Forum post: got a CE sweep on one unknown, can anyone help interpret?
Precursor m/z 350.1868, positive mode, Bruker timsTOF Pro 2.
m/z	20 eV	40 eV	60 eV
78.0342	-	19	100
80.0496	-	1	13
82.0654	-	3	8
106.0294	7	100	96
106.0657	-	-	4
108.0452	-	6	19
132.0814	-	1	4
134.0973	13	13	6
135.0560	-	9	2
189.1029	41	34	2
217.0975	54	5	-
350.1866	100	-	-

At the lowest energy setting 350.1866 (C21H24N3O2+) is the base peak; at the highest, 78.0342 (C5H4N+) is.
In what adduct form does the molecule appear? [M+H]+. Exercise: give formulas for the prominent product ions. 217.0975 C12H13N2O2+; 189.1029 C11H13N2O+; 134.0973 C9H12N+; 108.0452 C6H6NO+; 106.0294 C6H4NO+; 80.0496 C5H6N+; 78.0342 C5H4N+. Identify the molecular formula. C21H23N3O2. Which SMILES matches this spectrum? CC1Cc2ccccc2N1C(=O)C1CCN(C(=O)c2cccnc2)CC1. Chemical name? 2-methyl-1-[1-(pyridine-3-carbonyl)piperidine-4-carbonyl]-2,3-dihydro-1H-indole.
